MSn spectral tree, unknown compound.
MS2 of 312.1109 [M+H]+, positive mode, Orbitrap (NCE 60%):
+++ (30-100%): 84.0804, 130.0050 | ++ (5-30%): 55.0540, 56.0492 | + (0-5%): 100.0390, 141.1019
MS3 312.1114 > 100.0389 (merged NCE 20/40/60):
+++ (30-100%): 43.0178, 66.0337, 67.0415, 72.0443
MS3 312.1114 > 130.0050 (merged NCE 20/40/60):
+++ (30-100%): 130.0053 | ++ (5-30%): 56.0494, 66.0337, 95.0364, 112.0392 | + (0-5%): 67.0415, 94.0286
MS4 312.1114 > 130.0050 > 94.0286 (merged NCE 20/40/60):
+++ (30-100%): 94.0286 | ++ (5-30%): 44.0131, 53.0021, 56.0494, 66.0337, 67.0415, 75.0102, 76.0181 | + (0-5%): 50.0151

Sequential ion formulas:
C14H19ClN3O3+ -(C10H13ClN2O)-> C4H6NO2+
C14H19ClN3O3+ -(C9H14N2O2)-> C5H5ClNO+ -(ClH)-> C5H4NO+
{"formula": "C14H18ClN3O3", "smiles": "CC(=O)NCC(=O)N1CCC(Oc2ccncc2Cl)CC1"}
